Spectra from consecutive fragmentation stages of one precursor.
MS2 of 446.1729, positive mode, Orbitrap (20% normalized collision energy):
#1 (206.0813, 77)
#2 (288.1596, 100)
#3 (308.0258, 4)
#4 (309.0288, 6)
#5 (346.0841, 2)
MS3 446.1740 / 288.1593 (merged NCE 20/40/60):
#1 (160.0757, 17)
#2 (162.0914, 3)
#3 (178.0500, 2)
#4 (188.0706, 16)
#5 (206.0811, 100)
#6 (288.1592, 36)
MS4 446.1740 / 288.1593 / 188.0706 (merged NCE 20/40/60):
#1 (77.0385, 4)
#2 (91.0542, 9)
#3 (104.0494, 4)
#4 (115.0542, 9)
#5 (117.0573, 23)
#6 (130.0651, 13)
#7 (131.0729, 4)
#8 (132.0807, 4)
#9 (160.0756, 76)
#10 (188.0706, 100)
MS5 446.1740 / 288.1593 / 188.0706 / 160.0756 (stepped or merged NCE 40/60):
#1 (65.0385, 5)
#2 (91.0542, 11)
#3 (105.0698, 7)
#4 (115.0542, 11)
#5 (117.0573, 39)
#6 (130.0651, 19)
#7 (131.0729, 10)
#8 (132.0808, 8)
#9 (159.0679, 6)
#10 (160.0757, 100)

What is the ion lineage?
C24H29ClNO5+, minus C7H7ClO2 gives C17H22NO3+, minus C6H12O gives C11H10NO2+, minus CO gives C10H10NO+
Question: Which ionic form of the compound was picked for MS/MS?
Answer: [M+H]+
Question: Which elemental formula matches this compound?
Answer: C24H28ClNO5
Question: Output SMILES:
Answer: C1CCC(OC(=O)C2=C(C)NC3=C(C(=O)CCC3)C2c2cc(Cl)c(O)c(OC)c2)CC1
Question: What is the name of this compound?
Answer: cyclohexyl 4-(3-chloro-4-hydroxy-5-methoxyphenyl)-2-methyl-5-oxo-1,4,5,6,7,8-hexahydroquinoline-3-carboxylate
